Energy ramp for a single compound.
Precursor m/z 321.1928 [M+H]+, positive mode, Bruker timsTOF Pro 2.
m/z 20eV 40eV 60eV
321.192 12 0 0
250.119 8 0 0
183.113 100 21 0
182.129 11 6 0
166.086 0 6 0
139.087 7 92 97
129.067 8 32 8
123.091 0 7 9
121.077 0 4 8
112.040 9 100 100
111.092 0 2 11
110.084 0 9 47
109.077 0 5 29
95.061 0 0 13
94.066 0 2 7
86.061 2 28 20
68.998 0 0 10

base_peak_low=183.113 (C9H15N2O2+); base_peak_high=112.040 (C5H6NO2+)
Peak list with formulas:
183.113 C9H15N2O2+, 182.129 C9H16N3O+, 139.087 C7H11N2O+, 129.067 C5H9N2O2+, 112.040 C5H6NO2+, 111.092 C6H11N2+, 110.084 C6H10N2+, 109.077 C6H9N2+
Chemical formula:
C16H24N4O3
Annotation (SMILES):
Cc1n[nH]c(C)c1C1COCCN1C(=O)CC(=O)NCC1CC1
